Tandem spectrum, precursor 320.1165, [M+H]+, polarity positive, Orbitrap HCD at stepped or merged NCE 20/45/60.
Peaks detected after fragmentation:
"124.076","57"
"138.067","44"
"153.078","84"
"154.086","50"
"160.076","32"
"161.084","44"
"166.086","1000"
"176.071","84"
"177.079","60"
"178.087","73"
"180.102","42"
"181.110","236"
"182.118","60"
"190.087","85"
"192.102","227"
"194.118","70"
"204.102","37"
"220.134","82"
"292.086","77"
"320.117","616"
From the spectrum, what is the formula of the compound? C13H21NO6S
Candidate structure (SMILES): CCN(CC(O)CS(=O)(=O)O)c1cc(OC)cc(OC)c1
What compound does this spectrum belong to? DAOS
